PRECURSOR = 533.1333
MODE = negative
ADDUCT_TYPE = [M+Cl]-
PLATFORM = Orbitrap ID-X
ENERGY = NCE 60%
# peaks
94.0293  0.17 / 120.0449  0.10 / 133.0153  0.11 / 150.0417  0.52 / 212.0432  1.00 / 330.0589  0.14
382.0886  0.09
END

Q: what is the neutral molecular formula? C24H21F3N6O3. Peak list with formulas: 212.0432 C9H5F3N3-, 120.0449 C7H6NO-, 94.0293 C5H4NO-. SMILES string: n1c(-c2cccnc2)cc(C(F)(F)F)n1-c1ccc(NC(=O)c2ccc(=O)n(CCOCC)c2)nc1.
